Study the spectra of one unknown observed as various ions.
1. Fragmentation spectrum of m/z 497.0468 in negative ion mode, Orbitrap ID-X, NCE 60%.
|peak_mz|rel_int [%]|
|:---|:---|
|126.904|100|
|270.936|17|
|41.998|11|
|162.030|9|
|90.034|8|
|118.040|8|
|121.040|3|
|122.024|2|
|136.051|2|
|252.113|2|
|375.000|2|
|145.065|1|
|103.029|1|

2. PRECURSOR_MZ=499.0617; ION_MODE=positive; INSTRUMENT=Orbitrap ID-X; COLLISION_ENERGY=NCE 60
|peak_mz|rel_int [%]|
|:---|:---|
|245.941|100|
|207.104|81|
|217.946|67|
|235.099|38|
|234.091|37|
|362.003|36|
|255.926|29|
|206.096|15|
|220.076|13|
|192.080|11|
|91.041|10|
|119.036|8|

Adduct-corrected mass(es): 498.0541 from 497.0468 as [M-H]-; 498.0544 from 499.0617 as [M+H]+.
1. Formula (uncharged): C22H19IN4O2
2. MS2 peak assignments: from the [M-H]- precursor, 270.936 C8H4IN2O-, 162.030 C7H4N3O2-, 126.904 I-, 90.034 C6H4N-, 41.998 CNO-
3. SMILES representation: Cc1ccc(C2Nc3ccc(I)cc3C(=O)N2NC(=O)c2ccncc2)c(C)c1
